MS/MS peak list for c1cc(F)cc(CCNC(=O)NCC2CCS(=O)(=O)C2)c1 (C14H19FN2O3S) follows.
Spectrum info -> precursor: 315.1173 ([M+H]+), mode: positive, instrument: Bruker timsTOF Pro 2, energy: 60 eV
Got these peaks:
data = [(67.0550, 8), (69.0696, 13), (77.0385, 26), (83.0487, 2), (85.0104, 3), (102.0473, 4), (103.0545, 73), (123.0608, 22), (133.0321, 100), (135.0284, 3), (150.0610, 2)]
